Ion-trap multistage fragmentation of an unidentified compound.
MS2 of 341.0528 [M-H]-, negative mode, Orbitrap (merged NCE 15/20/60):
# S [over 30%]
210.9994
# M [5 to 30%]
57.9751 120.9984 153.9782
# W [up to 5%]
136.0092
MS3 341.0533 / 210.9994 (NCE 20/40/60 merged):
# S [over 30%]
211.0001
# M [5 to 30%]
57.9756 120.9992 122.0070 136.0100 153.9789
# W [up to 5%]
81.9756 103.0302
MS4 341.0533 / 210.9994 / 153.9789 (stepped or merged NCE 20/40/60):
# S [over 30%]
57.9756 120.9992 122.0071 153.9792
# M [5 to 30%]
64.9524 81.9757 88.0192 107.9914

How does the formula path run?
C16H13N4OS2-, minus C8H6N2 gives C8H7N2OS2-, minus C2H3NO gives C6H4NS2-
{"formula": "C16H14N4OS2", "smiles": "Cc1cc2c(=O)n(C)c(SCc3nc4ccccc4[nH]3)nc2s1"}
